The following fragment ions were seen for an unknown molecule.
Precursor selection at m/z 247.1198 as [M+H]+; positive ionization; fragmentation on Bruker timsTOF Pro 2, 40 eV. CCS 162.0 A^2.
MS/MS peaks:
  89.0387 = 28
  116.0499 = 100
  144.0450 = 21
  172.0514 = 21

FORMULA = C12H14N4O2
SMILES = O=C(NCCCO)c1cc(-c2ccncc2)[nH]n1
NAME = N-(3-hydroxypropyl)-5-(pyridin-4-yl)-1H-pyrazole-3-carboxamide
